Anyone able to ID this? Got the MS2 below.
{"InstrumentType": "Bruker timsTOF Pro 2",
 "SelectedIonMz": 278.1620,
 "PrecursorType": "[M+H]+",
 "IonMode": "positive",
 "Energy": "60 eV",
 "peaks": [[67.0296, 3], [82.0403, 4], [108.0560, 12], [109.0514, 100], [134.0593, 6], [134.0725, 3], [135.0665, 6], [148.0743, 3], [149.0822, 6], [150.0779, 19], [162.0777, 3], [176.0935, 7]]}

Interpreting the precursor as [M+H]+ gives M = 278.1620 - 1.0073, i.e. 277.1547 Da.
Filtering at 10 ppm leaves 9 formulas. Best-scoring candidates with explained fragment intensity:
C11H24N3O3P -2.9 ppm, 88%
C13H19N5O2 +3.1 ppm, 100%
C12H23NO6 +7.9 ppm, 84%
Top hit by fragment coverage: C13H19N5O2 [+3.1 ppm, RDBE 7]
Which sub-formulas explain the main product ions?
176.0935 C8H10N5+, loss of C5H10O2
150.0779 C6H8N5+, loss of C7H12O2
135.0665 C6H7N4+, loss of C7H13NO2
Structural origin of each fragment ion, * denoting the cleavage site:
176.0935 *CCN(*)c1cc(C)nc2ncnn12
150.0779 *N(*)c1cc(C)nc2ncnn12
135.0665 *c1cc(C)nc2ncnn12
Identification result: N-(2-methoxyethyl)-5-methyl-N-(oxolan-3-yl)-[1,2,4]triazolo[1,5-a]pyrimidin-7-amine (C13H19N5O2) with SMILES COCCN(c1cc(C)nc2ncnn12)C1CCOC1.
